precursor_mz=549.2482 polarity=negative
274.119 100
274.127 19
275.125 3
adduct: [2M-H]-
formula: C14H17N3O3
precursor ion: C28H33N6O6-
instrument: Bruker timsTOF Pro 2
collision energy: 20 eV
ccs: 222.8
